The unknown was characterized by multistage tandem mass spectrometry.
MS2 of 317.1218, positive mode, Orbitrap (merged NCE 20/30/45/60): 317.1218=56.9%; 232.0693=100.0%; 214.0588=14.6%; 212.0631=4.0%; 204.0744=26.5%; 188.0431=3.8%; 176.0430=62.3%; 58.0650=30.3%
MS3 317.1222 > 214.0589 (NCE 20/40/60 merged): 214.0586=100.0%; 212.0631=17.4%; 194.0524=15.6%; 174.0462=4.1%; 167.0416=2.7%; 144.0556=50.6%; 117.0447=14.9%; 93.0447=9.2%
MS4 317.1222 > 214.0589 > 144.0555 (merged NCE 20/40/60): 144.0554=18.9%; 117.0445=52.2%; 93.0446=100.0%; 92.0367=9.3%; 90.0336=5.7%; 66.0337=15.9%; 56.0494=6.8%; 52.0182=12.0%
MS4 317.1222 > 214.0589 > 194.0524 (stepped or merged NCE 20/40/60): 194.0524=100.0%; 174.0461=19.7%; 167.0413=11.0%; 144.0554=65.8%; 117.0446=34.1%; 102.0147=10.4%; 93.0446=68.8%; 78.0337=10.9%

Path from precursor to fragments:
C13H16F3N4O2+ -(C4H9NO2)-> C9H7F3N3+ -(CHF3)-> C8H6N3+
C13H16F3N4O2+ -(C4H9NO2)-> C9H7F3N3+ -(FH)-> C9H6F2N3+
What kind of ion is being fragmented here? [M+H]+
Candidate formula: C13H15F3N4O2
Structure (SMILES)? O=C(NC1CC1)C1CN(c2nccc(C(F)(F)F)n2)CCO1
